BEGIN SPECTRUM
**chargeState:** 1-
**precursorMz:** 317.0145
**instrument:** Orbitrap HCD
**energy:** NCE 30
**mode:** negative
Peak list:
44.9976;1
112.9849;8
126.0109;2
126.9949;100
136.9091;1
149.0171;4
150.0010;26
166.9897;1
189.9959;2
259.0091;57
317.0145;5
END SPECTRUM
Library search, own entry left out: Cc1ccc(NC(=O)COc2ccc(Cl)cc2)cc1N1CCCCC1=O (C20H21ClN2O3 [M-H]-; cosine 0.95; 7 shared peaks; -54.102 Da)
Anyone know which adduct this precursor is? [M-H]-
Assigned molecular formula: C15H11ClN2O2S
Formula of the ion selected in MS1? C15H10ClN2O2S-
Major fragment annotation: 126.9949 C6H4ClO-
Which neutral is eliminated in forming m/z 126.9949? C9H6N2OS
What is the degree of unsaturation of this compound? 11
Proposed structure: O=C(COc1ccc(Cl)cc1)Nc1ccc2ncsc2c1
